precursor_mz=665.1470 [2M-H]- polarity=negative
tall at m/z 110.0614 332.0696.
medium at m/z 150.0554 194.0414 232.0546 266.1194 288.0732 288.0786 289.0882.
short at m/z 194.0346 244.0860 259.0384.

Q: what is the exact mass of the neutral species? 333.0768. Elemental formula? C17H16ClNO4. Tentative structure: Cc1oc(CNC(=O)C2CC2c2cccc(Cl)c2)cc1C(=O)O. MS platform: Bruker timsTOF Pro 2. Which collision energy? 40 eV. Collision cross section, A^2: 259.8.
